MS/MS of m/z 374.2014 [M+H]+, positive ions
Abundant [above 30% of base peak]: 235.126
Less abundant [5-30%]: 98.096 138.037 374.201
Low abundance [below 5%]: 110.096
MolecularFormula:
C19H27N5OS
Top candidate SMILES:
s1c(CN2CCC(CN(C)c3nccnc3OC)CC2)nc2c1CCC2
Instrument:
Orbitrap ID-X
Which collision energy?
20% (normalized)
